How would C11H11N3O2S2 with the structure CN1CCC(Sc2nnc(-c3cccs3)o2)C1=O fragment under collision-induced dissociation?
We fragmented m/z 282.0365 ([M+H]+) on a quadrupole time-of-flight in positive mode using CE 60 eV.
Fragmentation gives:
68.9802   3 (C3HS+), 70.0658   3 (C4H8N+), 73.0116   8 (C3H5S+), 79.0299   3, 82.9956   2 (C4H3S+), 86.9907   3 (C3H3OS+), 95.9908   7 (C4H2NS+), 98.0607   100 (C5H8NO+), 102.0378   3 (C4H8NS+), 108.9985   66, 110.9905   15 (C5H3OS+), 123.0019   7 (C5H3N2S+), 130.0324   8 (C5H8NOS+)
Ion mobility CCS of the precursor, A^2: 159.3
